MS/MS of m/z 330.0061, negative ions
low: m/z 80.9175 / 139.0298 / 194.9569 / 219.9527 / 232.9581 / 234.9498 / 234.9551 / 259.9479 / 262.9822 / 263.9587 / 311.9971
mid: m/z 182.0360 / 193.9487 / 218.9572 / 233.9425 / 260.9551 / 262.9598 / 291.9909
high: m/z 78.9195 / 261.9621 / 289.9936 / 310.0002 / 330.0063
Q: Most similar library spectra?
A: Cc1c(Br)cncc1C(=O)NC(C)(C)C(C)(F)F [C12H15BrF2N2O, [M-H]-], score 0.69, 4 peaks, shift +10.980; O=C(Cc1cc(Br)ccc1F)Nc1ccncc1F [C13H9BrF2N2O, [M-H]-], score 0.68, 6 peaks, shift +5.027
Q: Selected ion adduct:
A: [M-H]-
Q: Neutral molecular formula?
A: C12H12BrF2N3O
Q: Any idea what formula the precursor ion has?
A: C12H11BrF2N3O-
Q: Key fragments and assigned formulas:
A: 310.0002 C12H10BrFN3O-, 289.9936 C12H9BrN3O-, 261.9621 C10H5BrN3O-, 260.9551 C10H4BrN3O-, 78.9195 Br-
Q: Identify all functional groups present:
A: amide, benzene ring, imidazole, aryl bromide
Q: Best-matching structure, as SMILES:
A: CCN(CC(F)F)C(=O)c1cc(Br)cc2[nH]cnc12
Q: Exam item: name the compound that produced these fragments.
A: 6-bromo-N-(2,2-difluoroethyl)-N-ethyl-1H-1,3-benzodiazole-4-carboxamide
Q: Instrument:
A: Bruker timsTOF Pro 2
Q: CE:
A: 20/40/60 eV combined
Q: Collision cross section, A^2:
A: 159.0
